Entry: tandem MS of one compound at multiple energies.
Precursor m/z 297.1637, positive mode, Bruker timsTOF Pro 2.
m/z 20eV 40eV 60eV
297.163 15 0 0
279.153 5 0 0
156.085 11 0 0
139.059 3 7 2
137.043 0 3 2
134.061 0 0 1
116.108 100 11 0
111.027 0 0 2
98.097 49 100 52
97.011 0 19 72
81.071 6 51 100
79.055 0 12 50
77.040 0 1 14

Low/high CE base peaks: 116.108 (C6H14NO+) / 81.071 (C6H9+).
Adduct	[M+H]+
Fragments	156.085 C8H14NS+; 116.108 C6H14NO+; 98.097 C6H12N+; 97.011 C5H5S+; 81.071 C6H9+; 79.055 C6H7+; 77.040 C6H5+
Formula	C15H24N2O2S
Smiles	CC(CNC(=O)NC1CCCCC1O)Cc1cccs1
